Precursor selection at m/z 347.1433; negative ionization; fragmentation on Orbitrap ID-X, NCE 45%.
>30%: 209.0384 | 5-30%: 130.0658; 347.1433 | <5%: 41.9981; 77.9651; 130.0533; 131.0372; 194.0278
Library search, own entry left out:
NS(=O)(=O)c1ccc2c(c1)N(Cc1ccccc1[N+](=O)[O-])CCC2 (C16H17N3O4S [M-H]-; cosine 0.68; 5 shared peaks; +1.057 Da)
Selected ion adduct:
[M-H]-
Formulas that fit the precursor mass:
C18H24N2O3S (-0.5 ppm), C12H23F3N2O6 (-0.7 ppm), C13H25ClN6OS (+1.9 ppm), C13H24F4N2O2S (+3.2 ppm), C18H22ClFN4 (-3.2 ppm); 34 CHNOPSFCl formulas within 5 ppm
What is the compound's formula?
C18H24N2O3S
Top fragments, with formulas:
209.0384 C9H9N2O2S-; 130.0658 C9H8N-; 77.9651 NO2S-; 41.9981 CNO-
What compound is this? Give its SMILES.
Cn1cc(S(=O)(=O)NC(=O)CCCC2CCCC2)c2ccccc21
